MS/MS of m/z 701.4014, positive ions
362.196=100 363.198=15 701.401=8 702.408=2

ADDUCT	[2M+Na]+
FORMULA	C19H25N5O
FRAGMENTS	362.196 C19H25N5NaO+
INSTRUMENT	Bruker timsTOF Pro 2
COLLISION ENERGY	20 eV
CCS	276.0
